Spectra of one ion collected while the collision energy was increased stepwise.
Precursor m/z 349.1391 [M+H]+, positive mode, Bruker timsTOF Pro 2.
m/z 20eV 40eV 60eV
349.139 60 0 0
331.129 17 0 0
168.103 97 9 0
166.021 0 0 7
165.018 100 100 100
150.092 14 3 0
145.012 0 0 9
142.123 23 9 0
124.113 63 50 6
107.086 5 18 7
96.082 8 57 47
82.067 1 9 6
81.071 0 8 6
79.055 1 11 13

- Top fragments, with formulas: 331.129 C18H20FN2OS+, 168.103 C9H14NO2+, 165.018 C9H6FS+, 142.123 C8H16NO+, 124.113 C8H14N+, 96.082 C6H10N+
- Which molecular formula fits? C18H21FN2O2S
- Structure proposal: CC1C(O)CC2CCC1N2C(=O)NCc1cc2cc(F)ccc2s1
- Which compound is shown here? N-[(5-fluoro-1-benzothiophen-2-yl)methyl]-3-hydroxy-2-methyl-8-azabicyclo[3.2.1]octane-8-carboxamide
